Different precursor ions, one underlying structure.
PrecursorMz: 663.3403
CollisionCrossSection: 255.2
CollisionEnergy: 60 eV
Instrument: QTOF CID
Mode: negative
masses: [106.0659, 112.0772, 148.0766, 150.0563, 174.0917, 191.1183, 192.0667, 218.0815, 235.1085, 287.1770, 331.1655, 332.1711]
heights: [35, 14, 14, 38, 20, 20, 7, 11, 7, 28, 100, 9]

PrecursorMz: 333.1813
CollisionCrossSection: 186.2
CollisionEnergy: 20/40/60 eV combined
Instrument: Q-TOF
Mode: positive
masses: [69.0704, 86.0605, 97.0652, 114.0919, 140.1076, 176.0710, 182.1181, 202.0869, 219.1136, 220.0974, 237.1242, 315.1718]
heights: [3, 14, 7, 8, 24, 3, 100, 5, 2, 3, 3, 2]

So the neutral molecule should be 332.1738 from 663.3403 as [2M-H]-; 332.1740 from 333.1813 as [M+H]+.
Formula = C18H24N2O4
Fragments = from the [2M-H]- precursor, 331.1655 C18H23N2O4-; 287.1770 C17H23N2O2-; 191.1183 C11H15N2O-; 150.0563 C8H8NO2-; 106.0659 C7H8N-
Smiles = Cc1ccc(C(=O)O)cc1NC(=O)CC(C)NC(=O)C1CCCC1
